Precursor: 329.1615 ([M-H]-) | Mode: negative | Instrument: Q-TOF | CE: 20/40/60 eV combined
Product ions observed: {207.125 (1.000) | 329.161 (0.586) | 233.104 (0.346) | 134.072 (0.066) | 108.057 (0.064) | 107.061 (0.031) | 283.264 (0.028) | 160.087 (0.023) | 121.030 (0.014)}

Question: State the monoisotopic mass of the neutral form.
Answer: 330.1692
Question: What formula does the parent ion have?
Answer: C17H21N4O3-
Question: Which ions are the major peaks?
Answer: 233.104 C11H13N4O2-; 207.125 C10H15N4O-; 134.072 C7H8N3-
Question: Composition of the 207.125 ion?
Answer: C10H15N4O-
Question: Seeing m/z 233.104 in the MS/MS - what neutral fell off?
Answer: C6H8O
Question: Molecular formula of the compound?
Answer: C17H22N4O3
Question: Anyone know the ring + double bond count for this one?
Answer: 9
Question: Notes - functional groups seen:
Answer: amide; aniline nitrogen; furan; pyrimidine
Question: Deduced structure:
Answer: Cc1nccc(NC2COCCC2NC(=O)Cc2occc2C)n1
